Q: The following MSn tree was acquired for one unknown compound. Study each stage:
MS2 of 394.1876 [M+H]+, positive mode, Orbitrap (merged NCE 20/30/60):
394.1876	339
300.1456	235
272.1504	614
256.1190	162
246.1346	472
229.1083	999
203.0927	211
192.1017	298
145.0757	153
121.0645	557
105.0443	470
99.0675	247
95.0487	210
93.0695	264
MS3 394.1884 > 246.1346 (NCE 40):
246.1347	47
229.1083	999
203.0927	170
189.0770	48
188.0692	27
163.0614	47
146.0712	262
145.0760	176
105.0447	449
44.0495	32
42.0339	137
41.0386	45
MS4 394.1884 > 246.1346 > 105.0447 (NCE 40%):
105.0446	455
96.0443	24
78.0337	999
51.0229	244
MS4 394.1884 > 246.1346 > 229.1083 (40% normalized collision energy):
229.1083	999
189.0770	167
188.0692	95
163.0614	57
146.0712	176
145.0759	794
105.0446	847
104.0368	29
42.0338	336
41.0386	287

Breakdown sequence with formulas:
C21H24N5O3+ -(C9H8O2)-> C12H16N5O+ -(H3N)-> C12H13N4O+
Formula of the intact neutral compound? C21H23N5O3
Structure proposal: CC(Oc1ccccc1)C(=O)NCCn1nc(-c2cccnc2)n(C2CC2)c1=O
